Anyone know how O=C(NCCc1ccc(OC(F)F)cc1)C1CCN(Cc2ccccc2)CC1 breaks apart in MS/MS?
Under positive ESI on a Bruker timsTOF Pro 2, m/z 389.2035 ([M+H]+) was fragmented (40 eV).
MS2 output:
389.2038 5 C22H27F2N2O2+
202.1234 85
174.1283 15 C12H16N+
172.1127 2
171.0622 7 C9H9F2O+
91.0547 100 C7H7+
82.0654 4 C5H8N+
Collision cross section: 183.7
